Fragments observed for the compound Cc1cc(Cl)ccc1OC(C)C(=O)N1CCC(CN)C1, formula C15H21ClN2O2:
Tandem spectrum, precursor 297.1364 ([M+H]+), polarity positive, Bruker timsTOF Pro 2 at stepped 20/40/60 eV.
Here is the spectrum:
above 30% of base peak: 82.066 [C5H8N+],83.074 [C5H9N+],156.126 [C8H16N2O+],297.137 [C15H22ClN2O2+]
5-30%: 68.051 [C4H6N+],101.108 [C5H13N2+],125.016 [C7H6Cl+],126.092 [C7H12NO+],127.124 [C7H15N2+],155.119 [C8H15N2O+],169.042 [C9H10ClO+],279.127 [C15H20ClN2O+]
